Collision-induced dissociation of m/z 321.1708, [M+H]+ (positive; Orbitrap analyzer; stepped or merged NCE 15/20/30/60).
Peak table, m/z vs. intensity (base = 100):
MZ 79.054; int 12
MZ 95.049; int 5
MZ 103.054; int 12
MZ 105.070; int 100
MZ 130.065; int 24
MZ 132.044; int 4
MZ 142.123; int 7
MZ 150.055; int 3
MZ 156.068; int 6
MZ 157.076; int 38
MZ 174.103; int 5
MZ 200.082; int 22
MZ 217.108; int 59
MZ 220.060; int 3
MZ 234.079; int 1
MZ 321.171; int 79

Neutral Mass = 320.1637
Precursor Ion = C19H21N4O+
Fragments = 217.108 C11H13N4O+, 200.082 C11H10N3O+, 157.076 C10H9N2+, 156.068 C10H8N2+, 130.065 C9H8N+, 105.070 C8H9+, 103.054 C8H7+, 79.054 C6H7+
Formula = C19H20N4O
Rdbe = 12
Groups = urea; benzene ring; imidazole
Smiles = CC(NC(=O)NCc1ccccc1-n1ccnc1)c1ccccc1
